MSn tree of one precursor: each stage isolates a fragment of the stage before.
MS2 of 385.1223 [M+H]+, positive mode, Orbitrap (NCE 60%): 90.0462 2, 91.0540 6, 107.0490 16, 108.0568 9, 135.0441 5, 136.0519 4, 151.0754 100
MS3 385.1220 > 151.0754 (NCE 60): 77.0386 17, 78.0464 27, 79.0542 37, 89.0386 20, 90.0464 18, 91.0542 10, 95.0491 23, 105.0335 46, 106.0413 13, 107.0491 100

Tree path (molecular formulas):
C20H21N2O4S+ -(C11H10N2O2S)-> C9H11O2+
formula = C20H20N2O4S
smiles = c1c(CNCc2csc(-c3ccc4c(c3)OCO4)n2)ccc(OC)c1OC
